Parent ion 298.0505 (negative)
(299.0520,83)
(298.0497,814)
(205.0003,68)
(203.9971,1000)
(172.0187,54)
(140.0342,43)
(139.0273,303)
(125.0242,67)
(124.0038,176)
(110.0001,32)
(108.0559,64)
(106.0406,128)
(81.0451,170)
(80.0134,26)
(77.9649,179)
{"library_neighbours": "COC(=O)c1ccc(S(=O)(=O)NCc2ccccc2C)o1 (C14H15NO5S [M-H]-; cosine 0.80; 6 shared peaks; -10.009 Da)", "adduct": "[M-H]-", "formula": "C11H13N3O5S", "precursor_ion": "C11H12N3O5S-", "fragments": "203.9971 C6H6NO5S-; 81.0451 C4H5N2-; 77.9649 NO2S-", "smiles": "c1(CNS(=O)(=O)c2ccc(C(=O)OC)o2)c[nH]nc1C", "instrument": "Bruker timsTOF Pro 2", "collision_energy": "20/40/60 eV combined", "ccs": "177.3"}
